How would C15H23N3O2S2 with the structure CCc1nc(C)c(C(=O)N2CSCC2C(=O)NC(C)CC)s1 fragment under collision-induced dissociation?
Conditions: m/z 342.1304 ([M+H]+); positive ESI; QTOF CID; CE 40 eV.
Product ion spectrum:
#ProductMz	Int.	Ion
70.9956	6	C3H3S+
126.0375	45	C6H8NS+
128.0531	4	C6H10NS+
154.0325	100	C7H8NOS+
195.0591	8	C9H11N2OS+
CCS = 182.2
